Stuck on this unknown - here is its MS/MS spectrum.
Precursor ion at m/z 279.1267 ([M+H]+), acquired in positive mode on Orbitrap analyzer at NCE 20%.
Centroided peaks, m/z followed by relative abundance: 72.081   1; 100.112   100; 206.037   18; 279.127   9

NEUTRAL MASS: 278.1186
FORMULA: C15H19ClN2O
GROUPS: tertiary amine, benzene ring, pyridine, aryl chloride
SMILES: C(C)N(CC)CCOc1ccc(Cl)c2cccnc12
